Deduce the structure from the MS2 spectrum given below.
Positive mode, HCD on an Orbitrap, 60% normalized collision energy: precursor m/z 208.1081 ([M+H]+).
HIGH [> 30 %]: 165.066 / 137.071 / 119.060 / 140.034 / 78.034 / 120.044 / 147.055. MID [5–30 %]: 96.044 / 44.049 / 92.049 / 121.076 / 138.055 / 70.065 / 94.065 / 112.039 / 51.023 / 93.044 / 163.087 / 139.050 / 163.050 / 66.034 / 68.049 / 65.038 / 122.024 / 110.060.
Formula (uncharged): C10H13N3O2. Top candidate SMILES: O=C(O)c1ccc(N2CCNCC2)nc1.
